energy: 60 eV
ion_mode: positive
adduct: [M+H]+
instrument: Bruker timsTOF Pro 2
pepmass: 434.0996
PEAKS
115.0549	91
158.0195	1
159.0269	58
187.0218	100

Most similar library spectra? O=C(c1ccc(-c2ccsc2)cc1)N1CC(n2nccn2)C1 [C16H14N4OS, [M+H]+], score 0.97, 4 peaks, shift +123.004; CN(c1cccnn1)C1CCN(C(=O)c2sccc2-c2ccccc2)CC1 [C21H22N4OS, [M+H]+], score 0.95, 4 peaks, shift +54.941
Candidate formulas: C23H19N3O2S2 (+1.0 ppm), C11H22F2N7O3PS2 (-1.8 ppm), C12H19ClF3N7O3S (+2.9 ppm), C15H18ClF2N7O2S (+5.5 ppm), C15H18F3N7OS2 (-10.0 ppm); 263 CHNOPSFCl formulas within 10 ppm
Which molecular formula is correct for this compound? C23H19N3O2S2
What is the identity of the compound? N-{4-[4-(acetamidomethyl)phenyl]-1,3-thiazol-2-yl}-3-phenylthiophene-2-carboxamide
Write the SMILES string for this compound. CC(=O)NCc1ccc(-c2csc(NC(=O)c3sccc3-c3ccccc3)n2)cc1
